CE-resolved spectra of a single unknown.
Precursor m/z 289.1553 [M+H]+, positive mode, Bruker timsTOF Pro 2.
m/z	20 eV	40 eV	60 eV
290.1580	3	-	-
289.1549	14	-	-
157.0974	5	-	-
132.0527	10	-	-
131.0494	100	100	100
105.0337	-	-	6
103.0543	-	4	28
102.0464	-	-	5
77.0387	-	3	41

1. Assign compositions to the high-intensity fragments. 131.0494 C9H7O+; 103.0543 C8H7+; 77.0387 C6H5+
2. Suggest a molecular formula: C16H20N2O3
3. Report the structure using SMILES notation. O=C(O)CCN1CCN(Cc2cc3ccccc3o2)CC1
4. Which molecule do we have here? 3-{4-[(1-benzofuran-2-yl)methyl]piperazin-1-yl}propanoic acid
